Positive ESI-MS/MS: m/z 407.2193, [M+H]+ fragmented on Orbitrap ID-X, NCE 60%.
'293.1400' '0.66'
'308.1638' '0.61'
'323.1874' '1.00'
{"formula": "C22H26N6O2", "fragments": "323.1874 C19H23N4O+; 293.1400 C17H17N4O+", "smiles": "CCC(Nc1cc(C)nc2c(-c3ccc(OC)cc3C)c(C)nn12)c1nc(C)no1", "name": "Verucerfont"}
